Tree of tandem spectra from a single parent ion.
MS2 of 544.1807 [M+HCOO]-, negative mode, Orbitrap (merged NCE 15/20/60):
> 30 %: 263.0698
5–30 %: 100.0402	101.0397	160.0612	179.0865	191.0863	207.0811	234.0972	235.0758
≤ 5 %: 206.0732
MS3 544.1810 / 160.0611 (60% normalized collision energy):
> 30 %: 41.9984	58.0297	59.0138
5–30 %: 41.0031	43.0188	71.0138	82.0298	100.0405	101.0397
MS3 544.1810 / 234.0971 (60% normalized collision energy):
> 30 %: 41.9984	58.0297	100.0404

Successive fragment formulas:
C27H30NO11-, minus C21H20O7 gives C6H10NO4-
C27H30NO11-, minus C18H14O5 gives C9H16NO6-
1. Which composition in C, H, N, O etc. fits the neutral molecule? C26H29NO9
2. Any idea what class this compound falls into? Organooxygen compounds / Carbohydrates and carbohydrate conjugates
3. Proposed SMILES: COCC1OC(OC2OC(=O)C(C(O)c3ccccc3)=C2c2ccccc2)C(NC(C)=O)C(O)C1O
